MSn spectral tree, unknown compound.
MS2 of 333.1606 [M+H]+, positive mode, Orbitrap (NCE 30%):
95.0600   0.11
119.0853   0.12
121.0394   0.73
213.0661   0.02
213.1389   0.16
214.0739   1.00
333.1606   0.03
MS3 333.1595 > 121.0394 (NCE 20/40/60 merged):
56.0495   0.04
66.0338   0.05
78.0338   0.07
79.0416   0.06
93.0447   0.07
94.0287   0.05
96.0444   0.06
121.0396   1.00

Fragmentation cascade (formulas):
C21H21N2O2+ -(C15H16O)-> C6H5N2O+
formula: C21H20N2O2
smiles: c1ncccc1NC(=O)c1ccccc1OCc1ccccc1CC
name: Ly93
